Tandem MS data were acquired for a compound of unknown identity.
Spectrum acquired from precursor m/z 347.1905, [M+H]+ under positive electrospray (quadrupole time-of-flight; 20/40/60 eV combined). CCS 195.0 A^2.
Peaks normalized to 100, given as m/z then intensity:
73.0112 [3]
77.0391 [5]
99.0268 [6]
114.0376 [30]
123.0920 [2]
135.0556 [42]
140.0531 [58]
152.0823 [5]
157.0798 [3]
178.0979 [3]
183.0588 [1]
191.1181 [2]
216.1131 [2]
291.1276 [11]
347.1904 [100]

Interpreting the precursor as [M+H]+ gives M = 347.1905 - 1.0073, i.e. 346.1832 Da.
Only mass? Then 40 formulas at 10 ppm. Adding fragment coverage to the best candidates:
C18H26N4OS +1.4 ppm, 100%
C15H27FN4O2S -1.9 ppm, 93%
C16H31N2O2PS -3.4 ppm, 89%
Assigned: C18H26N4OS; ppm error +1.4; rings + double bonds 8.
Fragment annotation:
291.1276 C14H19N4OS+, loss of butene (C4H8)
157.0798 C7H13N2S+, loss of C11H14N2O
152.0823 C7H10N3O+, loss of C11H17NS
140.0531 C7H10NS+, loss of C11H17N3O
135.0556 C7H7N2O+, loss of C11H20N2S
114.0376 C5H8NS+, loss of C13H19N3O
Record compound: 1-tert-butyl-3-cyclopropyl-N-[1-(2,4-dimethyl-1,3-thiazol-5-yl)ethyl]-1H-pyrazole-5-carboxamide [C18H26N4OS] Cc1nc(C)c(C(C)NC(=O)c2cc(C3CC3)nn2C(C)(C)C)s1
The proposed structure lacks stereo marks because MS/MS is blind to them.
